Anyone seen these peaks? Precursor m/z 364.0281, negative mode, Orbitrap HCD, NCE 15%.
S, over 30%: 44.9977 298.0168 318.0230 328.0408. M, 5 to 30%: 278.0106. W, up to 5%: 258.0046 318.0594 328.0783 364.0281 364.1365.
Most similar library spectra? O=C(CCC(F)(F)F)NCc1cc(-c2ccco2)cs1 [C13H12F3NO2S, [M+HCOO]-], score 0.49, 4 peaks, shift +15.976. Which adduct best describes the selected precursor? [M+HCOO]-. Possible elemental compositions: C10H10F5NO3S (-0.8 ppm), C10H11ClFN5O2S (-2.2 ppm), C13H12F3NOS2 (-4.2 ppm); 37 CHNOPSFCl formulas within 5 ppm. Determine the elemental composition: C13H12F3NOS2. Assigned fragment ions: 318.0230 C13H11F3NOS2-, 298.0168 C13H10F2NOS2-. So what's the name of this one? N-({[3,3'-bithiophene]-5-yl}methyl)-4,4,4-trifluorobutanamide. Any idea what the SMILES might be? O=C(CCC(F)(F)F)NCc1cc(-c2ccsc2)cs1.
